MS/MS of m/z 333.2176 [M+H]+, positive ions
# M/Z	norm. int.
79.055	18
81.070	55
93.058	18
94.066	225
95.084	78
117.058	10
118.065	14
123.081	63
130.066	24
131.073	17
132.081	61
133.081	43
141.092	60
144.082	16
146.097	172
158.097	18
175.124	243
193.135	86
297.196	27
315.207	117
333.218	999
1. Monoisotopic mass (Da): 332.2100
2. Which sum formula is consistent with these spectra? C19H28N2O3
3. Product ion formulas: 315.207 C19H27N2O2+; 193.135 C11H17N2O+; 175.124 C11H15N2+; 146.097 C10H12N+; 94.066 C6H8N+
4. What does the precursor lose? H2O (water) to 315.207
5. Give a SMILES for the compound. CC1CCC(CCC(=O)N2CCC(O)(Cc3ccncc3)CC2)O1
6. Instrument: Bruker timsTOF Pro 2
7. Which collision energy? 20/40/60 eV combined
8. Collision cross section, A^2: 185.4
